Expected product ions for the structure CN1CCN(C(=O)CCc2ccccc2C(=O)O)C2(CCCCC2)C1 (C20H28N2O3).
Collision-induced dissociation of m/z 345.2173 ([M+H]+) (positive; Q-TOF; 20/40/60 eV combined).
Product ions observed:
Mass;intensity %
103.055;20
126.128;10
131.050;46
149.060;6
158.061;6
159.045;11
169.170;33
174.092;5
202.087;70
220.097;52
234.113;6
251.139;5
345.218;100
